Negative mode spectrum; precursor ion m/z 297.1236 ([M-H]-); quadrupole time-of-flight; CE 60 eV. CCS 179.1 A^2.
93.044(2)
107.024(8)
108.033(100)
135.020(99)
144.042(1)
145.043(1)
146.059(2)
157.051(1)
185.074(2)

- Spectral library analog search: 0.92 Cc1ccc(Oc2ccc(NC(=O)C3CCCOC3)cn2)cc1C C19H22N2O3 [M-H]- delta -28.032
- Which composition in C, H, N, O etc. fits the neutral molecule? C17H18N2O3
- Identify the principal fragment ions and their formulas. 135.020 C6H3N2O2-, 108.033 C5H4N2O-, 107.024 C5H3N2O-
- Structure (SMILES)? O=C(Nc1ccc(Oc2ccccc2)nc1)C1CCCOC1
- Substance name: N-(6-phenoxypyridin-3-yl)oxane-3-carboxamide
